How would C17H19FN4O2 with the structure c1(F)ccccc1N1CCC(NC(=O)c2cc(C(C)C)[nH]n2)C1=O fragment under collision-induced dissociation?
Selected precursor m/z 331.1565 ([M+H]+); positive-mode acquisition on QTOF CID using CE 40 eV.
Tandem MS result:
large, above 30% of base peak: 137.0714 [C7H9N2O+],178.0668 [C10H9FNO+]
medium, 5-30%: 124.0562 [C7H7FN+],122.0419 [C7H5FN+],150.0717 [C9H9FN+],136.0878
small, below 5%: 94.0535
Collision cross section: 182.3
